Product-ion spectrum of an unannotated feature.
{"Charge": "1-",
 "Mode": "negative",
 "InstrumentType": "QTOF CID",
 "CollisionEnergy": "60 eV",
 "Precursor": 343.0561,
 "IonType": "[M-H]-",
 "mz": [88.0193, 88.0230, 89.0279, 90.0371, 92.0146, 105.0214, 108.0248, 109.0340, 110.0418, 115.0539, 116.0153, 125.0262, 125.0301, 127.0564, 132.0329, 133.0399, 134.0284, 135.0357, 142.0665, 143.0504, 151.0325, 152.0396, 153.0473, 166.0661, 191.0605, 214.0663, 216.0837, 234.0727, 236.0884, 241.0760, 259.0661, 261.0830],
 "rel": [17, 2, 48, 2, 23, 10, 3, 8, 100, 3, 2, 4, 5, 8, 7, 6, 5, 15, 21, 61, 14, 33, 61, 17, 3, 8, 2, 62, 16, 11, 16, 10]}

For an [M-H]- ion, the uncharged species has mass 343.0561 + 1.0073 = 344.0634 Da.
Searched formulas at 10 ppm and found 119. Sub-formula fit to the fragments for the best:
C9H15ClF2N6O2S 0.0 ppm, 100%
C8H15F2N6O3PS +0.5 ppm, 100%
C17H13FN2O3S +0.8 ppm, 100%
Rather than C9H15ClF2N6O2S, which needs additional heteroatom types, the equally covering C17H13FN2O3S is selected (+0.8 ppm, RDBE 12).
Assigned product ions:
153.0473 C7H6FN2O-, loss of C10H6O2S
135.0357 C7H4FN2-, loss of C10H8O3S
133.0399 C7H5N2O-, loss of C10H7FO2S
132.0329 C7H4N2O-, loss of C10H8FO2S
110.0418 C6H5FN-, loss of C11H7NO3S
108.0248 C6H3FN-, loss of C11H9NO3S
88.0193 C6H2N-, loss of C11H10FNO3S
These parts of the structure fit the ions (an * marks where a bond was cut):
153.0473 *Nc1ccc(C(N)=O)c(F)c1
133.0399 *Nc1ccc(C(N)=O)c(*)c1
132.0329 *Nc1ccc(C(N)=O)c(*)c1
110.0418 *Nc1ccc(*)c(F)c1
The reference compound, NC(=O)c1ccc(NS(=O)(=O)c2cccc3ccccc23)cc1F, has the formula C17H13FN2O3S.
